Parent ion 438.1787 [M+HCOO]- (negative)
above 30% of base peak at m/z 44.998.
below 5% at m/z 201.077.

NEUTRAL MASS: 393.1801
CANDIDATE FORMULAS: C21H23N5O3 (+1.0 ppm), C13H24F5N5O3 (+1.4 ppm), C19H28N3O4P (-3.2 ppm); 43 CHNOPSFCl formulas within 5 ppm
FORMULA: C21H23N5O3
SMILES: CC(Oc1ccccc1)C(=O)NCCn1nc(-c2cccnc2)n(C2CC2)c1=O
INSTRUMENT: Orbitrap ID-X
COLLISION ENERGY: NCE 60%
